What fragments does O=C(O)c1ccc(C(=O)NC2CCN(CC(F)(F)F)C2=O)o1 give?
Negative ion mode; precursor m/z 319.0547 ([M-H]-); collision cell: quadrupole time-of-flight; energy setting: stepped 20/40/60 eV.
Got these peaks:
> 30 %: 255.058 [C11H9F2N2O3-]. 5–30 %: 131.038 [C8H5NO-] 150.055 [C8H8NO2-]. ≤ 5 %: 233.058 273.015 [C10H4F3N2O4-].
Ion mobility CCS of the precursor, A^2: 182.6
